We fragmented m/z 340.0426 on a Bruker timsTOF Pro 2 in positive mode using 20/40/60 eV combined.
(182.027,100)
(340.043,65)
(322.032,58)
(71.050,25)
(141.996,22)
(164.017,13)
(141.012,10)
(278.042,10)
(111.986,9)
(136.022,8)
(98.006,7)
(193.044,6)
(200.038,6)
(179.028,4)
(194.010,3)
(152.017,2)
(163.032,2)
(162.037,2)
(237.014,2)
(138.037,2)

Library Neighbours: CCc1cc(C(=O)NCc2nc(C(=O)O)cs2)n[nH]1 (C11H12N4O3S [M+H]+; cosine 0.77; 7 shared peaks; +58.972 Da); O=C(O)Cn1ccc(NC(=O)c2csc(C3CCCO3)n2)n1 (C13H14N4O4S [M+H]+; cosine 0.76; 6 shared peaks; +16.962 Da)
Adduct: [M+H]+
Formula: C13H13N3O4S2
Fragments: 322.032 C13H12N3O3S2+; 182.027 C8H8NO2S+; 164.017 C8H6NOS+; 141.996 C5H4NO2S+; 71.050 C4H7O+
Neutral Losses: H2O (water) to 322.032
Smiles: O=C(O)c1csc(CNC(=O)c2csc(C3CCCO3)n2)n1
